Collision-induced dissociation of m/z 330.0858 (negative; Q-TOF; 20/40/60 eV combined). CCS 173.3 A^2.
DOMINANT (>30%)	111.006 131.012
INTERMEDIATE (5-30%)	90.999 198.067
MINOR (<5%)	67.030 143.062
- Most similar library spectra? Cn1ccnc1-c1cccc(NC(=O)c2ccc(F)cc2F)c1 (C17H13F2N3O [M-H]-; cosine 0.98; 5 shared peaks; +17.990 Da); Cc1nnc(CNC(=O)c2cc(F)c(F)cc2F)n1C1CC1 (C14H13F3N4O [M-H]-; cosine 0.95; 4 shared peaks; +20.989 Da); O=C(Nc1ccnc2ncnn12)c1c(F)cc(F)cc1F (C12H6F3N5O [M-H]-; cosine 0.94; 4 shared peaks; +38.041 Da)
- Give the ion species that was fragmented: [M-H]-
- Monoisotopic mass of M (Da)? 331.0932
- Determine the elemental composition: C17H12F3N3O
- Interpreted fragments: 131.012 C6H2F3-, 111.006 C6HF2-, 90.999 C6F-
- Structure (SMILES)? O=C(NCc1ccccc1-n1ccnc1)c1c(F)cc(F)cc1F
